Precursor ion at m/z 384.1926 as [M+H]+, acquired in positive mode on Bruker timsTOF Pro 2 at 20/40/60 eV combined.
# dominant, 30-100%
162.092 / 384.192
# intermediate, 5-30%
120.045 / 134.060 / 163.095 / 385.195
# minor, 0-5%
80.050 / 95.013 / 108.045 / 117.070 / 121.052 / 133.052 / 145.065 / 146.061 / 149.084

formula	C21H25N3O4
smiles	CC1COc2ccccc2N1CC(=O)NC1CCN(C(=O)c2ccco2)CC1
